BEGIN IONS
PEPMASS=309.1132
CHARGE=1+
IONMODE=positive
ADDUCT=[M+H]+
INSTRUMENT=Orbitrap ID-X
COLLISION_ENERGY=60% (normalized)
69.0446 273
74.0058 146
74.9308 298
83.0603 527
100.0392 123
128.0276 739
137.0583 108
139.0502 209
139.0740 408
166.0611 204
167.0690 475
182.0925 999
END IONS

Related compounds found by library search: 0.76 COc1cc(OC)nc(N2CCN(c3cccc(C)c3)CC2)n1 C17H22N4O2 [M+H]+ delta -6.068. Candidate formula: C12H16N6O2S. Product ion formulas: 182.0925 C8H12N3O2+, 167.0690 C7H9N3O2+, 139.0740 C6H9N3O+, 128.0276 C4H6N3S+, 83.0603 C4H7N2+. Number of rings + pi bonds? 8. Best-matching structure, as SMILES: COc1cc(OC)nc(N2CCN(c3cnsn3)CC2)n1. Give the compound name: 4,6-dimethoxy-2-[4-(1,2,5-thiadiazol-3-yl)piperazin-1-yl]pyrimidine.
